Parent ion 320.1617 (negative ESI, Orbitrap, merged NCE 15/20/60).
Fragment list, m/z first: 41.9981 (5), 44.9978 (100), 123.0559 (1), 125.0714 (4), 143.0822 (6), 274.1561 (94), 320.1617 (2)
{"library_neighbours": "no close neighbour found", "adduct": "[M+HCOO]-", "formula": "C15H21N3O2", "precursor_ion": "C16H22N3O4-", "rdbe": "7", "smiles": "n1cc2c(c(CNC(=O)CC3CNCC3O)c1)CCC2"}
